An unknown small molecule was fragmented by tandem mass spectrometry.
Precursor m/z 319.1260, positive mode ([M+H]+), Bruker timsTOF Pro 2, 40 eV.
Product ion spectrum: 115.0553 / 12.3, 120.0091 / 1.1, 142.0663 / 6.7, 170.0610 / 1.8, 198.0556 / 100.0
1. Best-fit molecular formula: C17H16F2N2O2
2. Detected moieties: amide; benzene ring; pyridine
3. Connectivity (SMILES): O=C(c1ccc(-c2ccccc2)[nH]c1=O)N(CC(F)F)C1CC1
